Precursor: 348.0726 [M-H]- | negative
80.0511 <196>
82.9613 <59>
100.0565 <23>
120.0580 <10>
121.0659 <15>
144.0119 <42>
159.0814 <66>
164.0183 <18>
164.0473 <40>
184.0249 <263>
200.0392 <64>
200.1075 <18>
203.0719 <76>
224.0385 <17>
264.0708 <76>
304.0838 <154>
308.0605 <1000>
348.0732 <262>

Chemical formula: C14H17F2NO5S
Best-matching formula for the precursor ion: C14H16F2NO5S-
Write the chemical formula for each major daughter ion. 308.0605 C14H14NO5S-, 304.0838 C13H16F2NO3S-, 200.0392 C8H10NO3S-, 184.0249 C5H8F2NO2S-, 80.0511 C5H6N-
What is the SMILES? COCc1cc(C(=O)O)cc(S(=O)(=O)NC2(C)CC(F)(F)C2)c1
Which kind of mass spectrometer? Bruker timsTOF Pro 2
Collision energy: 20/40/60 eV combined
Collision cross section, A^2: 180.0
